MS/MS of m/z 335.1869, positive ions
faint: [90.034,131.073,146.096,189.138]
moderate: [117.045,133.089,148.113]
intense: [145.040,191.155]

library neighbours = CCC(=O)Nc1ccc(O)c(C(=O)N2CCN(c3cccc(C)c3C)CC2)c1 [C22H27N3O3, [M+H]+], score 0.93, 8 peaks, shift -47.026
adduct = [M+H]+
neutral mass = 334.1794
formula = C20H22N4O
smiles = Cc1cccc(N2CCN(C(=O)c3c[nH]c4ncccc34)CC2)c1C
name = 1-(2,3-dimethylphenyl)-4-{1H-pyrrolo[2,3-b]pyridine-3-carbonyl}piperazine
instrument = Bruker timsTOF Pro 2
collision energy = 40 eV
ccs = 184.2
